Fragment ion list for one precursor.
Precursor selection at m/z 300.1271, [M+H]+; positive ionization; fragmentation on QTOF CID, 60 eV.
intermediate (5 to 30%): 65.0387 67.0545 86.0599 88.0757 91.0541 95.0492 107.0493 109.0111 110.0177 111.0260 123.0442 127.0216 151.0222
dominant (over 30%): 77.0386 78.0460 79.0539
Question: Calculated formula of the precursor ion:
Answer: C14H22NO4S+
Question: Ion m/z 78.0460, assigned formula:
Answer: C6H6+
Question: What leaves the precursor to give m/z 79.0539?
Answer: C8H15NO4S
Question: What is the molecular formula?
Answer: C14H21NO4S
Question: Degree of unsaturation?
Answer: 5
Question: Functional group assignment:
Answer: sulfonamide; benzene ring; morpholine
Question: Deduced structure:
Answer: CCCOc1ccc(C)cc1S(=O)(=O)N1CCOCC1
